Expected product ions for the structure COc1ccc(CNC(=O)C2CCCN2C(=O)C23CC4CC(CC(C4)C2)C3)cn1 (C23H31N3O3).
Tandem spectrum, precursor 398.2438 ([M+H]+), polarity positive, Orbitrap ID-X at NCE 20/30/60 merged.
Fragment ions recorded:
{93.0694, 3}
{107.0851, 2}
{122.0599, 3}
{135.1166, 100}
{232.1701, 26}
{260.1650, 53}
